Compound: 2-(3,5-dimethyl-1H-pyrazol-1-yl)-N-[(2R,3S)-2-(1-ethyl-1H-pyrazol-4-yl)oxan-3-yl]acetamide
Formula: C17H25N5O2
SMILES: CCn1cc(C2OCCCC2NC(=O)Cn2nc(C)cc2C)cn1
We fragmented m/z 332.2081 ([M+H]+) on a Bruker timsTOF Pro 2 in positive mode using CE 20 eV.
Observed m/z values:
{109.077, 0.03};{154.098, 0.19};{178.135, 0.06};{179.119, 1.00};{236.140, 0.07};{314.199, 0.03};{332.209, 0.18}
